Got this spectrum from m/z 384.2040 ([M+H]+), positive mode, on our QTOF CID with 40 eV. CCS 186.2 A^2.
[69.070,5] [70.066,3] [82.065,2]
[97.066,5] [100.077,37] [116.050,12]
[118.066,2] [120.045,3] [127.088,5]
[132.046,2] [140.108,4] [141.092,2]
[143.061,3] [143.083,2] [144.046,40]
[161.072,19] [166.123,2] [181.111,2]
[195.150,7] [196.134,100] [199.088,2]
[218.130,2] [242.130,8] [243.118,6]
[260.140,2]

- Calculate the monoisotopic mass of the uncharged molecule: 383.1957
- Deduce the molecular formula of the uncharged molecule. C20H25N5O3
- Assign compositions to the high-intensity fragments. 196.134 C11H18NO2+; 195.150 C11H19N2O+; 161.072 C9H9N2O+; 144.046 C9H6NO+; 127.088 C6H11N2O+; 116.050 C8H6N+; 100.077 C5H10NO+; 97.066 C6H9O+
- Motif-indicating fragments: 100.077 = methylene-morpholinium
- Annotation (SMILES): C=C(C)CCC(=O)N1CCOCC1CNC(=O)c1ccccc1-n1ccnn1
